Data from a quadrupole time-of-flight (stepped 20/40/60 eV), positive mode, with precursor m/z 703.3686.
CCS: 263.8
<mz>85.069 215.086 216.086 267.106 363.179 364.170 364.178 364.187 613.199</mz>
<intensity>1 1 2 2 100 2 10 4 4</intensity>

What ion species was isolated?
[2M+Na]+
Give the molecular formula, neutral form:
C19H24N4O2
Annotate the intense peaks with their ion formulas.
363.179 C19H24N4NaO2+
Structural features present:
amide, aniline nitrogen, benzene ring, imidazole
Which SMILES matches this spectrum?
CCn1ccnc1C1OCCC1C(=O)N1CCN(C)c2ccccc21
